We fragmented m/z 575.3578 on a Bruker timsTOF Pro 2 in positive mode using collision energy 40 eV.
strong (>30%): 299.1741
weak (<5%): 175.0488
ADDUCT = [2M+Na]+
FORMULA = C16H24N2O2
FRAGMENTS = 299.1741 C16H24N2NaO2+
GROUPS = amide
SMILES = CCc1nc(C(=O)N2CC3(CCCC3)C2C(C)C)co1
